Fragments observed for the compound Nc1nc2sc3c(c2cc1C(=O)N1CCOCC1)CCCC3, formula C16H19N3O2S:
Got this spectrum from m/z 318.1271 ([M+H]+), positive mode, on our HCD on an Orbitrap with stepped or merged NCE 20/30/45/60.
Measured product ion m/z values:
176.0529 36
203.0640 20 C11H11N2S+
231.0588 100 C12H11N2OS+
318.1271 57 C16H20N3O2S+
